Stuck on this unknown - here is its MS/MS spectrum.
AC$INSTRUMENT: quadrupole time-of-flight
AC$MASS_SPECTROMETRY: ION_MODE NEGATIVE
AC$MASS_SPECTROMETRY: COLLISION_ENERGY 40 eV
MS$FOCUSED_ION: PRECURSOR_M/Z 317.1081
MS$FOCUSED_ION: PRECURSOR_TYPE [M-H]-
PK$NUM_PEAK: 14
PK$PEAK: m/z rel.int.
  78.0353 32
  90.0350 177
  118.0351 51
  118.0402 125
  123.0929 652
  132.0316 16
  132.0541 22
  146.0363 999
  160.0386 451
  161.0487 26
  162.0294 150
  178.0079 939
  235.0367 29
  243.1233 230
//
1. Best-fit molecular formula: C15H18N4O2S
2. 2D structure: O=C(CSc1nnc(-c2ccncc2)o1)NC1CCCCC1
